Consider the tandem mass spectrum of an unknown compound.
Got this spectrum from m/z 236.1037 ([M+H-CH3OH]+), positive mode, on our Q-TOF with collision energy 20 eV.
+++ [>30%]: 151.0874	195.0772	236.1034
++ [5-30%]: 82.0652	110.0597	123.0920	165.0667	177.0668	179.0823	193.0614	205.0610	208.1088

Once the [M+H-CH3OH]+ adduct is accounted for, M = 236.1037 + 31.0189 = 267.1226 Da.
The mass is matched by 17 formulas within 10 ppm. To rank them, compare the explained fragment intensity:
C12H17N3O4 +2.7 ppm, 100%
C7H18ClN7O2 +5.9 ppm, 90%
C9H18FN3O5 -1.5 ppm, 64%
C10H19F2N3OS +3.6 ppm, 62%
C10H14FN7O -6.5 ppm, 23%
m/z 123.0920 is explained by C12H17N3O4 as C7H11N2+; no subformula of C7H18ClN7O2 matches it.
C12H17N3O4 accounts for the largest share of fragment intensity and is selected (+2.7 ppm, RDBE 6).
What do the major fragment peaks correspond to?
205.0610 C10H9N2O3+, loss of methylamine (CH5N)
195.0772 C9H11N2O3+, loss of C2H3N
193.0614 C9H9N2O3+, loss of C2H5N
179.0823 C9H11N2O2+, loss of C2H3NO
151.0874 C8H11N2O+, loss of C3H3NO2
123.0920 C7H11N2+, loss of C4H3NO3
82.0652 C5H8N+, loss of C6H6N2O3
Which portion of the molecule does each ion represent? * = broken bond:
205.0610 *CC1(C(*)=O)CCCN1C(=O)c1ccon1
195.0772 *OCC1(*)CCCN1C(=O)c1ccon1
179.0823 *CC1(*)CCCN1C(=O)c1ccon1
The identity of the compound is CNC(=O)C1(COC)CCCN1C(=O)c1ccon1, formula C12H17N3O4.
